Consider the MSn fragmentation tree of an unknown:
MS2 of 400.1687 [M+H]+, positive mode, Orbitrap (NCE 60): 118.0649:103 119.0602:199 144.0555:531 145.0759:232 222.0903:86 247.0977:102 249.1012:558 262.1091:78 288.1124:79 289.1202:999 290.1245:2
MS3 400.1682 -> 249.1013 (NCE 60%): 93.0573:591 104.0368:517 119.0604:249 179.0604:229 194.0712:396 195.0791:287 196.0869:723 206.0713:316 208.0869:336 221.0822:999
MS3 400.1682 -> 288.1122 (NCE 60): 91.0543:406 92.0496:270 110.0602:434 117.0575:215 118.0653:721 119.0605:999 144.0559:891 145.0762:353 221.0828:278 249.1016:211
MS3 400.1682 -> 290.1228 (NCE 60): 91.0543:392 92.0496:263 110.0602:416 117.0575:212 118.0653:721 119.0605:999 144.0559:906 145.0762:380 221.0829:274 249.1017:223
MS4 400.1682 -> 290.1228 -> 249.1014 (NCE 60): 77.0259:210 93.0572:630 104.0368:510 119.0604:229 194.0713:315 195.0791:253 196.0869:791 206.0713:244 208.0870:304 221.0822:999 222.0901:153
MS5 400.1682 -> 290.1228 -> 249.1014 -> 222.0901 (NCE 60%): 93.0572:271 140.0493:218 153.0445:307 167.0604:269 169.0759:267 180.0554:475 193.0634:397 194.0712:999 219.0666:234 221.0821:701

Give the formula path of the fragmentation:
C22H19FN7+ -(C6H7FN)-> C16H12N6+
formula: C22H18FN7
smiles: Cc1cccc(-c2[nH]c(CNc3ccccc3F)nc2-c2ccc3ncnn3c2)n1
name: vactosertib
